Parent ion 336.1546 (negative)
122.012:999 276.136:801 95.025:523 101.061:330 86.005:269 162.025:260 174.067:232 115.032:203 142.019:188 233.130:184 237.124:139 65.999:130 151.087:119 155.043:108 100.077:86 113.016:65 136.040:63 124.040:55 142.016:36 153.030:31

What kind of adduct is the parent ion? [M-H]-. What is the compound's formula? C14H22F3N3O3. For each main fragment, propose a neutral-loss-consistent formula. 237.124 C12H17N2O3-; 162.025 C5H4F2N2O2-; 151.087 C8H11N2O-; 115.032 C4H4FN2O-; 100.077 C5H10NO-; 95.025 C4H3N2O-; 86.005 C3HFNO-; 65.999 C3NO-. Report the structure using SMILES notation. CC(C)(C)C(=O)N1CCCC1C(=O)NCC(=O)NCC(F)(F)F. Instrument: Bruker timsTOF Pro 2. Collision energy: 40 eV. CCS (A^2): 175.4.
